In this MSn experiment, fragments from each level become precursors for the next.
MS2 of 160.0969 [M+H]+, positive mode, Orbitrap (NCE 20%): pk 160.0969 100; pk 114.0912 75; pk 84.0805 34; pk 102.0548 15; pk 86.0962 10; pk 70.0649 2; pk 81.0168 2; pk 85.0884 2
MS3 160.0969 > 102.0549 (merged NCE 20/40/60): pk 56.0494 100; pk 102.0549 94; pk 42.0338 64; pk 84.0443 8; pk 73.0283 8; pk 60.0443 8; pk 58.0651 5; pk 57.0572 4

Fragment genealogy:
C7H14NO3+ -(C3H6O)-> C4H8NO2+
formula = C7H13NO3
smiles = O=C(O)C1CN(C)CC(C)O1
name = (2R,6R)-4,6-Dimethylmorpholine-2-carboxylic acid
